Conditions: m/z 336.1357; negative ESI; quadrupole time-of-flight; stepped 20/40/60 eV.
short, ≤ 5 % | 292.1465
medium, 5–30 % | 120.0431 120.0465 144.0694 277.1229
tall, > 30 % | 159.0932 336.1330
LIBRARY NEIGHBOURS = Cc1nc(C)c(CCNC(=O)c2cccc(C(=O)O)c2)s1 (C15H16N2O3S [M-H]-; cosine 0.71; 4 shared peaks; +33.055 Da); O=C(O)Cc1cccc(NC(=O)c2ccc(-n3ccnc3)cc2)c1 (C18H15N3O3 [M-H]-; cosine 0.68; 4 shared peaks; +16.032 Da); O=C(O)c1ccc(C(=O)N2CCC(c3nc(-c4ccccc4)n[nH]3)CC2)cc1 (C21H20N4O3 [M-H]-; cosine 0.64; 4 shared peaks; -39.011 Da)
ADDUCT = [M-H]-
NEUTRAL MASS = 337.1426
FORMULA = C19H19N3O3
NEUTRAL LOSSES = CO2 (carbon dioxide) to 292.1465
SMILES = Cc1ccc2c(c1)nc(CCNC(=O)c1ccc(C(=O)O)cc1)n2C
